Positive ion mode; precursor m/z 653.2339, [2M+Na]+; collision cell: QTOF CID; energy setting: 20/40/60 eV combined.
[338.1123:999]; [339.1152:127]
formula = C16H17N3O4
fragments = 338.1123 C16H17N3NaO4+
rdbe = 10
